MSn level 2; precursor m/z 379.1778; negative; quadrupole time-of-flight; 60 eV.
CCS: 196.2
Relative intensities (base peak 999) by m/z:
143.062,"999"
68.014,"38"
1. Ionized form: [M-H]-
2. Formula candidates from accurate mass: C21H24N4O3 (+0.6 ppm), C18H31ClF2N2S (-3.6 ppm), C19H21FN8 (-5.9 ppm), C15H29ClN4O5 (+6.4 ppm); 68 CHNOPSFCl formulas within 10 ppm
3. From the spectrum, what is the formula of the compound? C21H24N4O3
4. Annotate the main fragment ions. 143.062 C9H7N2-; 68.014 C3H2NO-
5. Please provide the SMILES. O=C(CCc1cnoc1)NC1CC(Cn2ccnc2-c2ccccc2)CC1O
